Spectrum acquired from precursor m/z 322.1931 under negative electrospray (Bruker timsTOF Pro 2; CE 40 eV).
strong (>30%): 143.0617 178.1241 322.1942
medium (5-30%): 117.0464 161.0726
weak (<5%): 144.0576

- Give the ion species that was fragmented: [M-H]-
- Which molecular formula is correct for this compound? C20H25N3O
- Structure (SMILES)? CC(NC(=O)C12CC3CC(CC(C3)C1)C2)c1nc2ccccc2[nH]1
